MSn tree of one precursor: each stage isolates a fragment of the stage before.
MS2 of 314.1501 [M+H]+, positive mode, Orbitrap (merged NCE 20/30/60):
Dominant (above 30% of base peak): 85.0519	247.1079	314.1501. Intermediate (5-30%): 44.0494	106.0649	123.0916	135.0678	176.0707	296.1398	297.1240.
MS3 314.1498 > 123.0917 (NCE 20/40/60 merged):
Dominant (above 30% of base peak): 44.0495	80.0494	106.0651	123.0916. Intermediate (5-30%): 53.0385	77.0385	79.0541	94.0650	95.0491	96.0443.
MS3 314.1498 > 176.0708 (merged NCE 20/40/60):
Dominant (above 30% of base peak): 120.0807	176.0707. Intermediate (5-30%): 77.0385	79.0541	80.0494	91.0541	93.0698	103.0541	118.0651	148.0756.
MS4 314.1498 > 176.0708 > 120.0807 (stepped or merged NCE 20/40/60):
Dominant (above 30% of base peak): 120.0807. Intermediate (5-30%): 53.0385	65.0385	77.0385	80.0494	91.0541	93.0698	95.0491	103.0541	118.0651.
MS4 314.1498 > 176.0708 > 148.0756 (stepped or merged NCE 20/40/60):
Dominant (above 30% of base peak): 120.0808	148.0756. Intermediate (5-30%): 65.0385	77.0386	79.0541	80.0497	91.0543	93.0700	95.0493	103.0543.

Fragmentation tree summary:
C17H20N3O3+ -(C10H9NO3)-> C7H11N2+
C17H20N3O3+ -(C7H10N2O)-> C10H10NO2+ -(C2O2)-> C8H10N+
C17H20N3O3+ -(C7H10N2O)-> C10H10NO2+ -(CO)-> C9H10NO+
formula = C17H19N3O3
smiles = O=C(COc1ccc2c(c1)NC(=O)CC2)NCCn1cccc1
